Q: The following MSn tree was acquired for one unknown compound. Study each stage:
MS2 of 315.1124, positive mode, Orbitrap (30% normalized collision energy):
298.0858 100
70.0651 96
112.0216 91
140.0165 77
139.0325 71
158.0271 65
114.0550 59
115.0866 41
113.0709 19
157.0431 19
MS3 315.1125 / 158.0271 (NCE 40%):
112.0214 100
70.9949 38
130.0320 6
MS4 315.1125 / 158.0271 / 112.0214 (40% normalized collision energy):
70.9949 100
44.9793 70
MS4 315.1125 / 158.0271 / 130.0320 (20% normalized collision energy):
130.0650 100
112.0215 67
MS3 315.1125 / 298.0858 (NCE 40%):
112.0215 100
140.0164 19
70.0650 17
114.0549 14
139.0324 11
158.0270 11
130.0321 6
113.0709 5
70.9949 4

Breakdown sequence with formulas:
C12H19N4O4S+, minus H3N gives C12H16N3O4S+
Adduct: [M+H]+
Formula: C12H18N4O4S
Smiles: C(=O)(Cc1csc(C)n1)NC(CCCNC(N)=O)C(=O)O
